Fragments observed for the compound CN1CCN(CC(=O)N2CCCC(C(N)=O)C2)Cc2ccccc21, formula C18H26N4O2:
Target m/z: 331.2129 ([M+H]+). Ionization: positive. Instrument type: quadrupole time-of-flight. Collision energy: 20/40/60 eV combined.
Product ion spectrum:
strong (>30%): 331.2136 [C18H27N4O2+] 175.1238 [C11H15N2+]
medium (5-30%): 134.0972 [C9H12N+] 146.0973 [C10H12N+] 132.0813 [C9H10N+] 131.0732 [C9H9N+] 162.1160 [C10H14N2+] 117.0588 [C8H7N+] 118.0659 [C8H8N+]
weak (<5%): 144.0816 [C10H10N+] 130.0660 [C9H8N+] 91.0553 [C7H7+]
Collision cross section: 179.4
